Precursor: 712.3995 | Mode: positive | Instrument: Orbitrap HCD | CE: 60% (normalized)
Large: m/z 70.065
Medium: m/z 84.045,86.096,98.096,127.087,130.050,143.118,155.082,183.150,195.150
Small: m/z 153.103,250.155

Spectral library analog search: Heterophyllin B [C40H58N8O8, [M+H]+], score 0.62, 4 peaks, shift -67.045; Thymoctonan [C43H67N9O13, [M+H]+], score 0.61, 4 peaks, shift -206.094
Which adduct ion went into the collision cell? [M+H]+
Composition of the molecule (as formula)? C31H53N9O10
What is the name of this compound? Gplgiagq
Translate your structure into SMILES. CCC(C)C(NC(=O)CNC(=O)C(CC(C)C)NC(=O)C1CCCN1C(=O)CN)C(=O)NC(C)C(=O)NCC(=O)NC(CCC(N)=O)C(=O)O
